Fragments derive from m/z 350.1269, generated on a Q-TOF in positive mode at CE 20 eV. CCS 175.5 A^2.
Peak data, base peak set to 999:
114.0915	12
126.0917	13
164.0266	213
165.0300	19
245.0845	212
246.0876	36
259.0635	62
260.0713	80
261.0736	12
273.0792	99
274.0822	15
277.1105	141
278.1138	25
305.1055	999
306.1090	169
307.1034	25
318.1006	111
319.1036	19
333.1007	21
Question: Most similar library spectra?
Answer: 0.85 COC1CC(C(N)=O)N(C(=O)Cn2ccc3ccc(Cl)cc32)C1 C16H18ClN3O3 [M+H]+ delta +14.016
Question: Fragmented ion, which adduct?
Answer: [M+H]+
Question: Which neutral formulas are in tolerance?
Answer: C9H22Cl2FN7O2 (0.0 ppm), C17H20ClN3O3 (+0.9 ppm), C13H24ClF3NO2P (+3.1 ppm), C11H25Cl2N3O5 (+7.2 ppm), C13H26Cl2FNO4 (-7.6 ppm); 80 CHNOPSFCl formulas within 10 ppm
Question: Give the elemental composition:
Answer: C17H20ClN3O3
Question: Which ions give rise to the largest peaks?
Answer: 318.1006 C16H17ClN3O2+, 305.1055 C16H18ClN2O2+, 277.1105 C15H18ClN2O+, 273.0792 C15H14ClN2O+, 259.0635 C14H12ClN2O+, 245.0845 C14H14ClN2+, 164.0266 C9H7ClN+
Question: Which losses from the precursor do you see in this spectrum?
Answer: CH4O (methanol) to 318.1006, CH3NO (formamide (or NH3 + CO)) to 305.1055
Question: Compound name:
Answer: 1-[2-(6-chloro-1H-indol-1-yl)acetyl]-2-(methoxymethyl)pyrrolidine-2-carboxamide
Question: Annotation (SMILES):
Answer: COCC1(C(N)=O)CCCN1C(=O)Cn1ccc2ccc(Cl)cc21
